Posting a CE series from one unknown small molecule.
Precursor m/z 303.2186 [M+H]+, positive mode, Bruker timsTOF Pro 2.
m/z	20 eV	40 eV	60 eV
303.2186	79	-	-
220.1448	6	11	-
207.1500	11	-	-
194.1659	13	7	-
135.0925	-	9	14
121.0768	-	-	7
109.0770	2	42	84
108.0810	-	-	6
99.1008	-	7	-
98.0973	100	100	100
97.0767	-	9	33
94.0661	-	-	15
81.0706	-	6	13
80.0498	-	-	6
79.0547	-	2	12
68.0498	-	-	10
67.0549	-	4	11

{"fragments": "220.1448 C12H18N3O+; 207.1500 C12H19N2O+; 194.1659 C11H20N3+; 135.0925 C8H11N2+; 109.0770 C6H9N2+; 98.0973 C6H12N+; 97.0767 C5H9N2+; 94.0661 C6H8N+", "formula": "C17H26N4O", "smiles": "Cc1n[nH]c(C)c1C1CCCCCN1C(=O)NC1CC=CC1", "name": "N-(cyclopent-3-en-1-yl)-2-(3,5-dimethyl-1H-pyrazol-4-yl)azepane-1-carboxamide"}
